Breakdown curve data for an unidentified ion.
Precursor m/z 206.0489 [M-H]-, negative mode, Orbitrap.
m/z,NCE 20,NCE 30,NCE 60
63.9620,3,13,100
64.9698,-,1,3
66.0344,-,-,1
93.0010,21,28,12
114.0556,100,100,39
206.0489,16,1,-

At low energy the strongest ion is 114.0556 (C5H8NO2-), but at high energy 63.9620 (O2S-) outgrows it.
Based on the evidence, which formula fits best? C7H13NO4S
Structure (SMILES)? CCS(=O)(=O)N1CCCC1C(=O)O
Name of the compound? N-(ethylsulfonyl)-DL-proline
